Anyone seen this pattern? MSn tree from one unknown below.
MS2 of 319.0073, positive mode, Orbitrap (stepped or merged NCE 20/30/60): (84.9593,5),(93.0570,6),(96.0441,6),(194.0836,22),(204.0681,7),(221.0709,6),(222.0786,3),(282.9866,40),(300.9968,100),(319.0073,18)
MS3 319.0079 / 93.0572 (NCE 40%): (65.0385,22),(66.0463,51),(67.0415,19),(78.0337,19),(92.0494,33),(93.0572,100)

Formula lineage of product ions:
C14H12BrN2O2+, minus C8H5BrNO2 gives C6H7N+
adduct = [M+H]+
formula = C14H11BrN2O2
class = Indolines
smiles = O=C1Nc2ccc(Br)cc2C1(O)Cc1ccccn1
